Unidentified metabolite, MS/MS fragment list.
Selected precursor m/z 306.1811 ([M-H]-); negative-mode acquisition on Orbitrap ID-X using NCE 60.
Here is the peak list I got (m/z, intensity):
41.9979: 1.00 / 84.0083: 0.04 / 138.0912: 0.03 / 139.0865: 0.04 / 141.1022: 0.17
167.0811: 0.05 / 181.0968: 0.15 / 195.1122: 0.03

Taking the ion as [M-H]-, the neutral mass is 306.1811 + 1.0073 = 307.1884 Da.
8 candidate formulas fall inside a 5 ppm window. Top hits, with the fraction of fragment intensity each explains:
C10H26N7O2P -0.6 ppm, 100%
C9H22FN9O2 +1.1 ppm, 100%
C11H26ClN7O -1.2 ppm, 82%
C16H25N3O3 -4.0 ppm, 100%
C12H21N9O +4.8 ppm, 82%
Rather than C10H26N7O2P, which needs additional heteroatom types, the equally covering C16H25N3O3 is selected (-4.0 ppm, RDBE 6).
Fragment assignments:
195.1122 C10H15N2O2-, loss of C6H9NO
181.0968 C9H13N2O2-, loss of C7H11NO
167.0811 C8H11N2O2-, loss of C8H13NO
141.1022 C7H13N2O-, loss of C9H11NO2
139.0865 C7H11N2O-, loss of C9H13NO2
84.0083 C3H2NO2-, loss of C13H22N2O
41.9979 CNO-, loss of C15H24N2O2; cyanate
For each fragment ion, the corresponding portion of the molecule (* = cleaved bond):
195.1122 *CN1C(=O)NC2(CCCCC2C)C1=O
181.0968 *N1C(=O)NC2(CCCCC2C)C1=O
141.1022 *N(*)CC(=O)NC1CCCC1
139.0865 *N(*)CC(=O)NC1CCCC1
Ontology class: Carboxylic acids and derivatives / Amino acids, peptides, and analogues
Everything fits N-cyclopentyl-2-(6-methyl-2,4-dioxo-1,3-diazaspiro(4.5)decan-3-yl)acetamide, C16H25N3O3, SMILES CC1CCCCC12NC(=O)N(CC(=O)NC1CCCC1)C2=O.
